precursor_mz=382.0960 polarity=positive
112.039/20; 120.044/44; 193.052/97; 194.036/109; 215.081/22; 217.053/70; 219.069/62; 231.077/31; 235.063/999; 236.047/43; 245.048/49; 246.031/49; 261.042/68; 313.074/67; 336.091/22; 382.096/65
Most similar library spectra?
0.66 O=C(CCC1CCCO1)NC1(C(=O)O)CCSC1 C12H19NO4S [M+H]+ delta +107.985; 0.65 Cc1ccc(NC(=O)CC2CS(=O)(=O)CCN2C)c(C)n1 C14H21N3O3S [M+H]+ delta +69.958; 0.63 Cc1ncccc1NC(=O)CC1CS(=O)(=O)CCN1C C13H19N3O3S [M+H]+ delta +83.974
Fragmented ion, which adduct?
[M+H]+
Composition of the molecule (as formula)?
C20H16ClN3O3
What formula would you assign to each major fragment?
313.074 C17H14ClN2O2+; 261.042 C13H10ClN2O2+; 245.048 C13H10ClN2O+; 235.063 C12H12ClN2O+; 219.069 C12H12ClN2+; 217.053 C12H10ClN2+; 194.036 C10H9ClNO+; 193.052 C10H10ClN2+
List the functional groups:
imide; ketone; aniline nitrogen; benzene ring; aryl chloride
Resolved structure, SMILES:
CC(=O)C1=NN(c2cccc(Cl)c2C)C2C(=O)N(c3ccccc3)C(=O)C12
Which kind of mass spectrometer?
Orbitrap ID-X
Which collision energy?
30% (normalized)
